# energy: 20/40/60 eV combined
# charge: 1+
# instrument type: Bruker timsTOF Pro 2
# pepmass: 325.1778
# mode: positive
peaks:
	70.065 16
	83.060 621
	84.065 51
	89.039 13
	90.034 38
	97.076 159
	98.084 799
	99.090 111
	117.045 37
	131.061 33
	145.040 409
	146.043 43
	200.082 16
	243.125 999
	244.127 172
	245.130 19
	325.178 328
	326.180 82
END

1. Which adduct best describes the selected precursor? [M+H]+
2. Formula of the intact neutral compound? C17H20N6O
3. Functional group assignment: amide; tertiary amine; benzene ring; piperazine; imidazole; pyrazole
4. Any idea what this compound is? 3-[4-methyl-3-(1-methyl-1H-imidazol-2-yl)piperazine-1-carbonyl]-1H-indazole
5. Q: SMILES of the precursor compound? CN1CCN(C(=O)c2n[nH]c3ccccc23)CC1c1nccn1C
